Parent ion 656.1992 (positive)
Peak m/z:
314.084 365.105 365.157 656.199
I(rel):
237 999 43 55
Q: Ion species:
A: [M+Na]+
Q: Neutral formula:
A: C23H39NO19
Q: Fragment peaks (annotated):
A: 365.105 C12H22NaO11+, 314.084 C11H17NNaO8+
Q: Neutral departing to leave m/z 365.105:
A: C11H17NO8
Q: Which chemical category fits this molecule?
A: Fatty Acyls
Q: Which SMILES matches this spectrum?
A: CC(=O)NC1C(O)CC(OC2C(O)C(CO)OC(OC(C(O)CO)C(O)C(O)C=O)C2O)(C(=O)O)OC1C(O)C(O)CO
Q: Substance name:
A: 3'-Sialyllactose
Q: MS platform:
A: Orbitrap ID-X
Q: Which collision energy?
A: NCE 30%
